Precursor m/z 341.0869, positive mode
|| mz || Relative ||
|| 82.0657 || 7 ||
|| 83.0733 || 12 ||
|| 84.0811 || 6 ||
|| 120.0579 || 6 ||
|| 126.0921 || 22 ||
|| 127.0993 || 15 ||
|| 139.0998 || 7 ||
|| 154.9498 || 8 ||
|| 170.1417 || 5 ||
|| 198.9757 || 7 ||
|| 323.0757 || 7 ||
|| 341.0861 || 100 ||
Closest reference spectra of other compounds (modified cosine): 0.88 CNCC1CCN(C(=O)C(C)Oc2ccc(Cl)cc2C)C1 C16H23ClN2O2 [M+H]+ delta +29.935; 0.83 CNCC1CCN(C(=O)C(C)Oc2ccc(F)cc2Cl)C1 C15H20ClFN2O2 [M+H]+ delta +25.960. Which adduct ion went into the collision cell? [M+H]+. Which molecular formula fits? C15H21BrN2O2. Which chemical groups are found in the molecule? amide; secondary amine; benzene ring; pyrrolidine; aryl bromide. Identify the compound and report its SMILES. CNCC1CCN(C(=O)C(C)Oc2ccc(Br)cc2)C1. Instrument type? Bruker timsTOF Pro 2. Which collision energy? stepped 20/40/60 eV. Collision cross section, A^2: 164.6.
